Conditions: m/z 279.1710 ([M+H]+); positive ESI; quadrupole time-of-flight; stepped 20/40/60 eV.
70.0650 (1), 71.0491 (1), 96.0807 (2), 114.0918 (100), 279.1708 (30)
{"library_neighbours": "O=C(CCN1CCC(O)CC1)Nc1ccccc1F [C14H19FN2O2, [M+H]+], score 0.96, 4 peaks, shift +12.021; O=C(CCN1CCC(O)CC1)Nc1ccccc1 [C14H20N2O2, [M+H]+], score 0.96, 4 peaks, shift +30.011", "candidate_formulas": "C15H22N2O3 (+2.4 ppm), C13H27O4P (-3.5 ppm), C14H27ClO3 (-4.1 ppm), C9H23N6O2P (+6.2 ppm); 13 CHNOPSFCl formulas within 10 ppm", "formula": "C15H22N2O3", "smiles": "COc1ccccc1NC(=O)CCN1CCC(O)CC1"}
